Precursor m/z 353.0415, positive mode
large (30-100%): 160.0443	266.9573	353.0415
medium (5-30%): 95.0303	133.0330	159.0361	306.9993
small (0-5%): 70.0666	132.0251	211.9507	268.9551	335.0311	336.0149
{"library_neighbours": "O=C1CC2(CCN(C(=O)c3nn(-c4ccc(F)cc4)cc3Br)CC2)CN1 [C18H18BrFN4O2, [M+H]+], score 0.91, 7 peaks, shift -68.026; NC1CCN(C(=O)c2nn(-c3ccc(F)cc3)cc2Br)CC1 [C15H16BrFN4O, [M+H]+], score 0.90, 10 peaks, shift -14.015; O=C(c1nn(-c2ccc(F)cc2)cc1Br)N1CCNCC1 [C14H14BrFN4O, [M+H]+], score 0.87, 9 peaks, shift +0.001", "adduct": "[M+H]+", "neutral_mass": "352.0335", "formula": "C14H14BrFN4O", "precursor_ion": "C14H15BrFN4O+", "fragments": "266.9573 C10H5BrFN2O+, 160.0443 C9H5FN2+, 95.0303 C6H4F+", "smiles": "NC1CCN(C(=O)c2nn(-c3ccc(F)cc3)cc2Br)C1", "instrument": "Bruker timsTOF Pro 2", "collision_energy": "20/40/60 eV combined", "ccs": "170.8"}
